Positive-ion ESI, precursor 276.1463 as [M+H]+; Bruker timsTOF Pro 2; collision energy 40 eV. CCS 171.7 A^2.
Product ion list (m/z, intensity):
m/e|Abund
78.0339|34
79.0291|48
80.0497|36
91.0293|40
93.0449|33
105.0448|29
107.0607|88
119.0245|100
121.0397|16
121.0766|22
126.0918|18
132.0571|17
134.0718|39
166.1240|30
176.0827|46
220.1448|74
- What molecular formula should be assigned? C13H17N5O2
- Resolved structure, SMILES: CCCC1CN(C(=O)c2ccc3nnnn3c2)CCO1
